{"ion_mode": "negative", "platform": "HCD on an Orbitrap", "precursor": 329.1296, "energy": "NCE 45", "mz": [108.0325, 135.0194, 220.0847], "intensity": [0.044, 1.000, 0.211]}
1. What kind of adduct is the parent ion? [M-H]-
2. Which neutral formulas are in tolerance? C11H16F2N8O2 (+1.4 ppm), C15H24Cl2N4 (-2.8 ppm), C18H19FN2O3 (-3.3 ppm), C12H24ClFN2O5 (+3.3 ppm); 30 CHNOPSFCl formulas within 5 ppm
3. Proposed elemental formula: C18H19FN2O3
4. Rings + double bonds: 10
5. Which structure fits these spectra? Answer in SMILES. O=C(Nc1ccc(=O)n(Cc2cccc(F)c2)c1)C1CCCOC1
